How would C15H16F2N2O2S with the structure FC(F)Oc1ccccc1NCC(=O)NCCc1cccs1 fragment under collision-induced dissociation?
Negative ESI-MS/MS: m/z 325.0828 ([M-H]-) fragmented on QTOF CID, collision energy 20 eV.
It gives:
175.051	999	C9H7N2O2-
275.086	298	C14H15N2O2S-
285.070	222	C15H13N2O2S-
148.041	94	C8H6NO2-
165.067	55	C8H9N2O2-
120.045	35	C7H6NO-
215.063	29
325.081	29	C15H15F2N2O2S-
Collision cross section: 173.0
